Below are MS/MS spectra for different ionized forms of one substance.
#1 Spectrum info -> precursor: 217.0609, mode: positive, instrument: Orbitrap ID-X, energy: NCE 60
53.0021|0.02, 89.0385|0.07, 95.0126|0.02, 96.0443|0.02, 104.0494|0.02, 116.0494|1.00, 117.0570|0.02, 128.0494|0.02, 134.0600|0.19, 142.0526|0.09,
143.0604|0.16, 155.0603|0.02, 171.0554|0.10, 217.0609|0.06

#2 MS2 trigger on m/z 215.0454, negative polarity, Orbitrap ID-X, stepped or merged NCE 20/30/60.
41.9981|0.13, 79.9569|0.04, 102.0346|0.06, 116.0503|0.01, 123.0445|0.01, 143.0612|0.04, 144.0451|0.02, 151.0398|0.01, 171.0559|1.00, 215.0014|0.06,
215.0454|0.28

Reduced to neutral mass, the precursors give 216.0536 from 217.0609 as [M+H]+, 216.0527 from 215.0454 as [M-H]-.
Based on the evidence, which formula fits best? C11H8N2O3
Write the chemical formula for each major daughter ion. from the [M+H]+ precursor, 171.0554 C10H7N2O+; 143.0604 C9H7N2+; 142.0526 C9H6N2+
Structure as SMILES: O=C(O)c1ccc(-c2ccccn2)[nH]c1=O
